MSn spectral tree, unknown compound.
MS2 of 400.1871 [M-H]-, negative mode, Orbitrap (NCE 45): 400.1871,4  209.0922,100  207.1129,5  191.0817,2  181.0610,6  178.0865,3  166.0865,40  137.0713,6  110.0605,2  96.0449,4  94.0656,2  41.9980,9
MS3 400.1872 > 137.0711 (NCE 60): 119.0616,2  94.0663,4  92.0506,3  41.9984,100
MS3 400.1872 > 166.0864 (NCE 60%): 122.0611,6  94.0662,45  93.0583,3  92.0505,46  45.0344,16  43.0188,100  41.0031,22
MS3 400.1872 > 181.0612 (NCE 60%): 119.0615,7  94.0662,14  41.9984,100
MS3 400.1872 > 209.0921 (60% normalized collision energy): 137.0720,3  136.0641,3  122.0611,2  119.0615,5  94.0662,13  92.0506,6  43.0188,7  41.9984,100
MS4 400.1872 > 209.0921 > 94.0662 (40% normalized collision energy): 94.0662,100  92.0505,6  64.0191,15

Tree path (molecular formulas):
C21H26N3O5- -(C14H17NO4)-> C7H9N2O-
C21H26N3O5- -(C12H14N2O3)-> C9H12NO2-
C21H26N3O5- -(C13H17NO2)-> C8H9N2O3-
C21H26N3O5- -(C11H13NO2)-> C10H13N2O3- -(C4H5NO3)-> C6H8N-
FORMULA	C21H27N3O5
SMILES	C(=O)(OCC)c1c(C)[nH]c(C(=O)N2CCCC(C(=O)NCc3ccco3)C2)c1C
NAME	ETHYL 5-(3-{[(FURAN-2-YL)METHYL]CARBAMOYL}PIPERIDINE-1-CARBONYL)-2,4-DIMETHYL-1H-PYRROLE-3-CARBOXYLATE
